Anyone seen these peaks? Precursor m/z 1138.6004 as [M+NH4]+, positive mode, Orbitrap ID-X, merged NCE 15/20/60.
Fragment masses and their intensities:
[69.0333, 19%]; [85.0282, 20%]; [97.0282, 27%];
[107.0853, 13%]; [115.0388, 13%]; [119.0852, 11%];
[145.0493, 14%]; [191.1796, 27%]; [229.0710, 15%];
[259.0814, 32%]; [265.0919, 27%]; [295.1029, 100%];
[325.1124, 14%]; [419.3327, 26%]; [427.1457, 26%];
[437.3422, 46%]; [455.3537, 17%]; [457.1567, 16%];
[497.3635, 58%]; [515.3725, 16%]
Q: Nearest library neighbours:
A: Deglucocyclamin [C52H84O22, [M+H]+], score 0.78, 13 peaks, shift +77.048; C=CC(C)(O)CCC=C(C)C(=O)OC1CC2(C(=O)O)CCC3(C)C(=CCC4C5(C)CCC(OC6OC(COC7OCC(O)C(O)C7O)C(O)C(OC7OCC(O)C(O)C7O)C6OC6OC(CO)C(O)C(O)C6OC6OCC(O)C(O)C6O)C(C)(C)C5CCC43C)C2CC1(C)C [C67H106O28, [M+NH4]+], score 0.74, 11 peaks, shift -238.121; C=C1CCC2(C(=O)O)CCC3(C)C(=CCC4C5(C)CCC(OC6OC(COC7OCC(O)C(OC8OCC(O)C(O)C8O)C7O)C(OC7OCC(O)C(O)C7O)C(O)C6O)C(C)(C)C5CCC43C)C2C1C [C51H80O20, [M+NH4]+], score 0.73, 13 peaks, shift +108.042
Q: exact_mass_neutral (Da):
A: 1120.5666
Q: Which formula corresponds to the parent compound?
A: C54H88O24
Q: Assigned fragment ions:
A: 497.3635 C32H49O4+, 455.3537 C30H47O3+, 295.1029 C11H19O9+, 265.0919 C10H17O8+, 259.0814 C11H15O7+, 97.0282 C5H5O2+, 85.0282 C4H5O2+, 69.0333 C4H5O+
Q: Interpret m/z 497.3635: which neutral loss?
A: C22H43NO20
Q: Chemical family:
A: Lipids and lipid-like molecules > Prenol lipids > Triterpenoids
Q: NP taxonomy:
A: Terpenoids; Triterpenoids
Q: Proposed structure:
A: O(C(C)=O)C1CC(C)(C)CC2C13C(O)CC1(C)C4(C)CCC5C(C)(C)C(OC6OCC(OC7OC(CO)C(O)C(O)C7OC7OCC(O)C(O)C7O)C(O)C6OC6OC(CO)C(O)C(O)C6O)CCC5(C)C4CCC21OC3O
Q: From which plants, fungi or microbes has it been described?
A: Anagallis arvensis
